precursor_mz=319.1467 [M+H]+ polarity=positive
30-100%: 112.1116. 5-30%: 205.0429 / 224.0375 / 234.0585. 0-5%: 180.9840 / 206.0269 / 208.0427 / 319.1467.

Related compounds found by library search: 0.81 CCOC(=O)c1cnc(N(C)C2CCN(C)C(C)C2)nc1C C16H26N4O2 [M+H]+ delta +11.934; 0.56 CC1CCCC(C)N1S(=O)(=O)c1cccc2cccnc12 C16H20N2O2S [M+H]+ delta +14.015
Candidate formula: C17H22N2O2S
Ion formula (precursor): C17H23N2O2S+
Structure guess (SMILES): C(C)(CS(=O)(=O)c1cccc2cccnc12)N1CCCCC1
Instrument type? Orbitrap ID-X
Collision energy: NCE 30
